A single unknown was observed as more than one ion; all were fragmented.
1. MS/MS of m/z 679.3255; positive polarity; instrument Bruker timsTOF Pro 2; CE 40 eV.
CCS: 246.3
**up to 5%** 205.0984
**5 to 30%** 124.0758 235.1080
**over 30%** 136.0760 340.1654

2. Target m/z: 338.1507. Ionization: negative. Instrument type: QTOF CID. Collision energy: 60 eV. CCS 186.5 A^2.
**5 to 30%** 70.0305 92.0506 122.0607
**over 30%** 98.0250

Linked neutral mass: 339.1591 from 679.3255 as [2M+H]+, 339.1580 from 338.1507 as [M-H]-
Q: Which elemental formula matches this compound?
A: C19H21N3O3
Q: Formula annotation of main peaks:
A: from the [M-H]- precursor, 122.0607 C7H8NO-; 98.0250 C4H4NO2-; 92.0506 C6H6N-; 70.0305 C3H4NO-
Q: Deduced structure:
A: Cc1cc(C)c(CNC(=O)C2CC(=O)N(c3ccccc3)C2)c(=O)[nH]1
